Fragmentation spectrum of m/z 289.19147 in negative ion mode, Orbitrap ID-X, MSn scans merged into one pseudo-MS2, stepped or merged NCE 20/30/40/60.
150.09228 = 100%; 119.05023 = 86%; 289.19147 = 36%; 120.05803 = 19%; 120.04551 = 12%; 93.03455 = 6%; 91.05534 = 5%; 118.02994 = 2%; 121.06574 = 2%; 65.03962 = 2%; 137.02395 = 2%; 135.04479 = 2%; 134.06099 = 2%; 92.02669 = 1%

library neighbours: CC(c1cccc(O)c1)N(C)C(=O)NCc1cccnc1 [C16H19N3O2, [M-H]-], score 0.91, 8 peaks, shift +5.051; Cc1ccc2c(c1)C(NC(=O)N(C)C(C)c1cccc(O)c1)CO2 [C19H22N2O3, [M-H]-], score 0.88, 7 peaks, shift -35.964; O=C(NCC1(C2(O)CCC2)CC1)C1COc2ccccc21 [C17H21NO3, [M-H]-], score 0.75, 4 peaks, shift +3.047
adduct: [M-H]-
formula: C17H26N2O2
precursor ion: C17H25N2O2-
smiles: CC(c1cccc(O)c1)N(C)C(=O)NC1CCCCCC1
